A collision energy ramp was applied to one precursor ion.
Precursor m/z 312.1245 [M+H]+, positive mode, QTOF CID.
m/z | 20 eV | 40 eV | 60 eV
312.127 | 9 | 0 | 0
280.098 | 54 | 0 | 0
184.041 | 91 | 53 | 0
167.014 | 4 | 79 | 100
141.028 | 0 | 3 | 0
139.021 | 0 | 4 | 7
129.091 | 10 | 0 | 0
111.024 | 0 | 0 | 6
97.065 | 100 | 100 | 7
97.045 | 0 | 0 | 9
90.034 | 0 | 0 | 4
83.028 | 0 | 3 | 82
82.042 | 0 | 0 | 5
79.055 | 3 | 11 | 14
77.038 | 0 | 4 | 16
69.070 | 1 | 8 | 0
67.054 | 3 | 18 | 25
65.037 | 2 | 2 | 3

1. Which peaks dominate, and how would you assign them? 280.098 C14H15FNO4+; 184.041 C8H7FNO3+; 129.091 C7H13O2+; 97.065 C6H9O+; 79.055 C6H7+; 77.038 C6H5+; 67.054 C5H7+
2. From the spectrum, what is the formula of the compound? C15H18FNO5
3. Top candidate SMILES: COCC1(NC(=O)c2ccc(C(=O)O)cc2F)CCOCC1
